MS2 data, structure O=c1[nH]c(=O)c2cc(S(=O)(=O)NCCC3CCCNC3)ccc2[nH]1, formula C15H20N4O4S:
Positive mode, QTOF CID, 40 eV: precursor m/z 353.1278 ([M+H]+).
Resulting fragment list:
68.049 [3] = C4H6N+;
82.065 [19] = C5H8N+;
83.085 [4] = C6H11+;
84.081 [7] = C5H10N+;
95.086 [6] = C7H11+;
96.081 [2] = C6H10N+;
110.097 [16] = C7H12N+;
111.104 [20] = C7H13N+;
112.112 [100] = C7H14N+;
134.024 [4];
161.035 [40] = C8H5N2O2+;
177.030 [21];
224.997 [50] = C8H5N2O4S+;
226.993 [3];
336.101 [6] = C15H18N3O4S+;
353.128 [11] = C15H21N4O4S+
Ion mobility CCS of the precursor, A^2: 180.3
